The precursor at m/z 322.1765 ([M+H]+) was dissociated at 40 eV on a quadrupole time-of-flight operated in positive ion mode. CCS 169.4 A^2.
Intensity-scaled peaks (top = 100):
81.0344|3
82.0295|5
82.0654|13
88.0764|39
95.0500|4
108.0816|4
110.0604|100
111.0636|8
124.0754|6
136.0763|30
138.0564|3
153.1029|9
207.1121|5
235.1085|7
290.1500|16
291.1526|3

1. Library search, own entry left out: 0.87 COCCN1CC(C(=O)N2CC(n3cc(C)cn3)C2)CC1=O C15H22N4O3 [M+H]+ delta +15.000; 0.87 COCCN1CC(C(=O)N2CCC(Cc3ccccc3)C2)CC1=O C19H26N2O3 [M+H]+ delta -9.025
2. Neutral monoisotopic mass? 321.1689
3. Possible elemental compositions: C16H23N3O4 (+1.1 ppm), C13H24FN3O5 (-2.4 ppm), C19H22F3N (-3.8 ppm), C14H28NO5P (-4.0 ppm), C15H26F2NO2P (+7.2 ppm); 25 CHNOPSFCl formulas within 10 ppm
4. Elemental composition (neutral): C16H23N3O4
5. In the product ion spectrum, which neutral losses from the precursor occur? CH4O (methanol) to 290.1500
6. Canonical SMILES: COCCN1CC(C(=O)N2CCCC2c2cc(C)no2)CC1=O
